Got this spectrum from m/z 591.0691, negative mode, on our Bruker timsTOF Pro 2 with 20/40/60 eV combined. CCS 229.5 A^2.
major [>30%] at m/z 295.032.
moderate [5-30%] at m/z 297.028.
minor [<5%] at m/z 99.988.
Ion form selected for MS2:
[2M-H]-
Formula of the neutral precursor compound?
C13H13ClN2O2S
Putative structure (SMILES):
C(C)C(NC(=O)c1csc(=O)[nH]1)c1cccc(Cl)c1
Name:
N-[1-(3-chlorophenyl)propyl]-2-oxo-2,3-dihydro-1,3-thiazole-4-carboxamide
